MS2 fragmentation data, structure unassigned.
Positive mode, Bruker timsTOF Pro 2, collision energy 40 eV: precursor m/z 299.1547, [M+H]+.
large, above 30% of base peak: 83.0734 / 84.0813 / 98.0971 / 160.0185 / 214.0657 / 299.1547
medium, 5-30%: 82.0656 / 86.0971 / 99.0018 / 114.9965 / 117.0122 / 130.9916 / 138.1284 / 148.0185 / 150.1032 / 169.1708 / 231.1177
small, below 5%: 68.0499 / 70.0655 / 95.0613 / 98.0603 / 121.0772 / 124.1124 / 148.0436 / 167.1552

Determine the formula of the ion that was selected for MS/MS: C13H23N4O2S+
Which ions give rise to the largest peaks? 231.1177 C10H19N2O2S+, 214.0657 C8H12N3O2S+, 169.1708 C10H21N2+, 130.9916 C3H3N2O2S+, 98.0971 C6H12N+, 84.0813 C5H10N+, 83.0734 C5H9N+, 82.0656 C5H8N+
Name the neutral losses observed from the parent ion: C5H11N (piperidine) to 214.0657
Formula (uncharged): C13H22N4O2S
Canonical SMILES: O=S(=O)(c1ncc[nH]1)N1CCCC1CN1CCCCC1
